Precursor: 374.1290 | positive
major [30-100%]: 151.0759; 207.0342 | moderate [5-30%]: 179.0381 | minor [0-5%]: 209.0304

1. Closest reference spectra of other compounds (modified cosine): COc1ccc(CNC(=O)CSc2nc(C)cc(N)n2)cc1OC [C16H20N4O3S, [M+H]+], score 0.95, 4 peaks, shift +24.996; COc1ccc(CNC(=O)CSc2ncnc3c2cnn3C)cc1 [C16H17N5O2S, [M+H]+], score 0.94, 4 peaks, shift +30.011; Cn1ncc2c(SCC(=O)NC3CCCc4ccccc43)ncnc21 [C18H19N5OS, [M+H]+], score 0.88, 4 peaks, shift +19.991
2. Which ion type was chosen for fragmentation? [M+H]+
3. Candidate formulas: C17H19N5O3S (+2.3 ppm), C10H20FN5O9 (-7.5 ppm), C15H18F3N5OS (+8.9 ppm); 106 CHNOPSFCl formulas within 10 ppm
4. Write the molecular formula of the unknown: C17H19N5O3S
5. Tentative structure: COc1ccc(CNC(=O)C(C)Sc2ncc(C#N)c(N)n2)cc1OC
6. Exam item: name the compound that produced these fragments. 2-[(4-amino-5-cyanopyrimidin-2-yl)sulfanyl]-N-[(3,4-dimethoxyphenyl)methyl]propanamide
7. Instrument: Bruker timsTOF Pro 2
8. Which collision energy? 20 eV
9. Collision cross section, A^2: 182.9
